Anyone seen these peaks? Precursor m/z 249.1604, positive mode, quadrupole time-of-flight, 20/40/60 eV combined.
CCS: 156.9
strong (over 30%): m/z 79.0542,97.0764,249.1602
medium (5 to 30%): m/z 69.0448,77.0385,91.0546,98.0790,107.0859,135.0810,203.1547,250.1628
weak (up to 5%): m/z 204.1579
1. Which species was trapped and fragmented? [M+H]+
2. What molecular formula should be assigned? C14H20N2O2
3. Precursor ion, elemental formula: C14H21N2O2+
4. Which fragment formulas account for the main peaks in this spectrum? 203.1547 C13H19N2+, 107.0859 C8H11+, 97.0764 C5H9N2+, 79.0542 C6H7+, 69.0448 C3H5N2+
5. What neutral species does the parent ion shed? CH2O2 (formic acid (or H2O + CO)) to 203.1547
6. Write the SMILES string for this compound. CCc1cnn(C2(C(=O)O)CC3CCC(C3)C2)c1
7. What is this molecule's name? (1R,5S)-3-(4-ethyl-1H-pyrazol-1-yl)bicyclo[3.2.1]octane-3-carboxylic acid
